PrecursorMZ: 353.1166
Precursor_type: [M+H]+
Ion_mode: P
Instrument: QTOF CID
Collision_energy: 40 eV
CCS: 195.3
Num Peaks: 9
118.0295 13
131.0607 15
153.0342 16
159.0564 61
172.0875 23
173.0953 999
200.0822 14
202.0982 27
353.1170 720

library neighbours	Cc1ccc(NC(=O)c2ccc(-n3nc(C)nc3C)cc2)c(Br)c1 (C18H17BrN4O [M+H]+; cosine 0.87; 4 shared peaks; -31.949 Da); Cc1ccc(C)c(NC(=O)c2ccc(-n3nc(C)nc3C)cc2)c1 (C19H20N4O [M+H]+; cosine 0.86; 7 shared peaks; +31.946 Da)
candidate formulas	C19H17ClN4O (+0.7 ppm), C11H23F3N2O3S2 (-2.5 ppm), C12H21F5N2S2 (+7.6 ppm); 104 CHNOPSFCl formulas within 10 ppm
formula	C19H17ClN4O
smiles	Cc1nc(C)n(-c2ccc(C(=O)N3CCc4c(Cl)cccc43)cc2)n1
